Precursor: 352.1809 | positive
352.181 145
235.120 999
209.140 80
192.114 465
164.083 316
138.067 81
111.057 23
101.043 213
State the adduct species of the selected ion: [M+H]+. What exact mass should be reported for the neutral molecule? 351.1729. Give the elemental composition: C16H25N5O2S. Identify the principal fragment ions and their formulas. 235.120 C11H15N4O2+; 192.114 C10H14N3O+; 164.083 C8H10N3O+; 138.067 C6H8N3O+; 101.043 C5H9S+. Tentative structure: c1(=O)c(N2CCCC(NC(=O)NCC3CCCS3)C2)nccn1C. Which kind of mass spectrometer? Bruker timsTOF Pro 2. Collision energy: stepped 20/40/60 eV. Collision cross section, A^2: 183.1.
